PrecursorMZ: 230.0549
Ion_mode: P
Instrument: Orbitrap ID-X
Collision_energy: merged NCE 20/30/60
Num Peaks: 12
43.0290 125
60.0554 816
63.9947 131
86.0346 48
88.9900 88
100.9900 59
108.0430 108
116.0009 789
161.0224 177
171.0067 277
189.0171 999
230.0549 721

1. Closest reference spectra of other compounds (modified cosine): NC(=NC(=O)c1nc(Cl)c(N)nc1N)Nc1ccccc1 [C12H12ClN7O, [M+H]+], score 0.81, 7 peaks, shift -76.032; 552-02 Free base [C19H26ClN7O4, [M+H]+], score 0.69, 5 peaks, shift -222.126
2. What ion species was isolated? [M+H]+
3. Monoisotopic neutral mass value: 229.0479
4. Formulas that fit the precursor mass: C6H7F4N3O2 (+0.8 ppm), C6H16ClN3S2 (+0.9 ppm), C6H8ClN7O (-1.1 ppm), C11H10ClF2N (+2.8 ppm), C9H9F2N3S (-3.9 ppm); 9 CHNOPSFCl formulas within 5 ppm
5. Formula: C6H8ClN7O
6. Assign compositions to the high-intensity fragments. 171.0067 C5H4ClN4O+; 60.0554 CH6N3+; 43.0290 CH3N2+
7. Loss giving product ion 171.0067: CH5N3
8. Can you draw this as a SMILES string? NC(N)=NC(=O)c1nc(Cl)c(N)nc1N
9. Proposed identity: Amiloride
